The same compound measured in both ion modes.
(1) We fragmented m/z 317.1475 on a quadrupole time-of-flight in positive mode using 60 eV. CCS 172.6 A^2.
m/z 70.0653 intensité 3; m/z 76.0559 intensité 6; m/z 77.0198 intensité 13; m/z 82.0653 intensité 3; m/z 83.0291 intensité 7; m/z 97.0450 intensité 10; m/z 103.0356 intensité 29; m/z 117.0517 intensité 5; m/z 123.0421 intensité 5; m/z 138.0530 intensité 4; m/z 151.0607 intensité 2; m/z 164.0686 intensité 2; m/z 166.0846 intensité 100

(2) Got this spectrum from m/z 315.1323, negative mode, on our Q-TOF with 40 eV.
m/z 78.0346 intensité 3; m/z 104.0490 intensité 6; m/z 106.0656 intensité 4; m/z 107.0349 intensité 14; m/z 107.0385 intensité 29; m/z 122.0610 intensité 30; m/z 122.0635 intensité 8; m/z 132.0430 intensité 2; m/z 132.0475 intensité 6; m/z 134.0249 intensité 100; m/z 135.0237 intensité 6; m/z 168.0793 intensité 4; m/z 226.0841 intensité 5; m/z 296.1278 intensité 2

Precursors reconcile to 316.1402 from 317.1475 as [M+H]+; 316.1396 from 315.1323 as [M-H]-.
1. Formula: C15H19F3N2O2
2. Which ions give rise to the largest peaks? from the [M+H]+ precursor, 166.0846 C7H11F3N+; 103.0356 C5H5F2+; 97.0450 C6H6F+; 83.0291 C5H4F+; 77.0198 C3H3F2+
3. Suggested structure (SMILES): COc1cccc(NC(=O)CN2CCCC(C(F)(F)F)C2)c1
